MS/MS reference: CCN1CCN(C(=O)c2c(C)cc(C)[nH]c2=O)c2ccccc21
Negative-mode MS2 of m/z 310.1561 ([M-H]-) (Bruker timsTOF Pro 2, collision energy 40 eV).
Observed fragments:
92.051 7 C6H6N-
104.051 8 C7H6N-
117.045 5 C7H5N2-
121.053 11 C7H7NO-
122.060 9 C7H8NO-
132.069 100 C8H8N2-
148.041 61 C8H6NO2-
161.108 53 C10H13N2-
Ion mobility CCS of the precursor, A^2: 175.6
